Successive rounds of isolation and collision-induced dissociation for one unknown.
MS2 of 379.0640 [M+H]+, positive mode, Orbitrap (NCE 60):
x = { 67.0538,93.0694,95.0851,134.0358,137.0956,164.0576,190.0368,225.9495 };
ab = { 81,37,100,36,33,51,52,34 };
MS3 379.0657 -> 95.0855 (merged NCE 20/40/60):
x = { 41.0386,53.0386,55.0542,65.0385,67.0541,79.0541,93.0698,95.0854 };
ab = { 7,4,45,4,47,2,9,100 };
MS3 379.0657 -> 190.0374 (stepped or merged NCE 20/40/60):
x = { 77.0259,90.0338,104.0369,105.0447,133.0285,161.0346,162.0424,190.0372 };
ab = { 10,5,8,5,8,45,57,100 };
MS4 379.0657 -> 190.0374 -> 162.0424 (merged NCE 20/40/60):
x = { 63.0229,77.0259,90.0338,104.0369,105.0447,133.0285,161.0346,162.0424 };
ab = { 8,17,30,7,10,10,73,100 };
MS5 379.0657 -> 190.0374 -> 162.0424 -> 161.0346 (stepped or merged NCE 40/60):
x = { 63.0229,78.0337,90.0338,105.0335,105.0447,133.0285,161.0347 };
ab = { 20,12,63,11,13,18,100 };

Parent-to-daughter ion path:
C17H20BrN2O3+ -(C10H9BrN2O3)-> C7H11+
C17H20BrN2O3+ -(C8H14Br)-> C9H6N2O3+ -(CO)-> C8H6N2O2+ -(H)-> C8H5N2O2+
FORMULA: C17H19BrN2O3
SMILES: CC12CCCCC1C2C(=O)NN=Cc1cc2c(cc1Br)OCO2
